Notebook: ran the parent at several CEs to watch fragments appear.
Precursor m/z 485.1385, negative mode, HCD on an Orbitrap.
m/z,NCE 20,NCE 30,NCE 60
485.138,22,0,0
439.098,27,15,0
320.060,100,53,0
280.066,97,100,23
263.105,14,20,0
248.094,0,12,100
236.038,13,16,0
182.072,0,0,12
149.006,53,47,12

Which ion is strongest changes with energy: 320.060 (C16H10N5OS-) at the low end, 248.094 (C14H10N5-) at the high end.
Adduct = [M-H]-
Fragments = 439.098 C23H15N6O2S-; 320.060 C16H10N5OS-; 280.066 C14H10N5S-; 248.094 C14H10N5-; 236.038 C11H10NO3S-
Formula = C25H22N6O3S
Smiles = CCOC(=O)c1ccccc1NC(=O)CSc1nnc2c3cc(-c4ccc(C)cc4)nn3ccn12
